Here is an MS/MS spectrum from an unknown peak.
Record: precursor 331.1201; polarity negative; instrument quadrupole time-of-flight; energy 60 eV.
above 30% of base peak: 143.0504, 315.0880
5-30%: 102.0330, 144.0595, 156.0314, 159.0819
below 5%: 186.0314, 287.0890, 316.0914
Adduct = [M-H]-
Formula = C19H16N4O2
Groups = benzene ring, pyrimidine
Smiles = CC(C)c1ccc(-c2nn3c(=O)[nH]c4ccccc4c3nc2=O)cc1
Name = 3-[4-(propan-2-yl)phenyl]-2H,6H,7H-[1,2,4]triazino[2,3-c]quinazoline-2,6-dione
